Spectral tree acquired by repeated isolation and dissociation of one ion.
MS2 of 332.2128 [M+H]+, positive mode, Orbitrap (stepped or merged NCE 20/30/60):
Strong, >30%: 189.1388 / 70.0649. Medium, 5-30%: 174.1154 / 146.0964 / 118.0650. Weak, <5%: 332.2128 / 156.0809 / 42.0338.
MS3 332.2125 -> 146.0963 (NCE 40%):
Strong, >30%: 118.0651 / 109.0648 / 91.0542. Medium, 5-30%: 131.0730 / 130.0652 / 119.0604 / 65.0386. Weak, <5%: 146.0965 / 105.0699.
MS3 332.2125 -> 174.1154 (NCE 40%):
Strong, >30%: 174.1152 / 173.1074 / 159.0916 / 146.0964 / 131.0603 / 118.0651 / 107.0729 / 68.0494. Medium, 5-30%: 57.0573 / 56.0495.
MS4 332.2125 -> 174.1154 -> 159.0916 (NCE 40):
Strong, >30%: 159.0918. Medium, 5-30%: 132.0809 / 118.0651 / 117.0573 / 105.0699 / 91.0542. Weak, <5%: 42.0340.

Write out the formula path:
C22H26N3+ -(C12H14N2)-> C10H12N+
C22H26N3+ -(C11H12N)-> C11H14N2+ -(CH3)-> C10H11N2+
FORMULA: C22H25N3
CLASS: Organoheterocyclic compounds > Diazinanes > Piperazines
SMILES: c1cccc2ccc(CCN3CCN(c4cccc(C)c4)CC3)nc12
NAME: Centhaquine
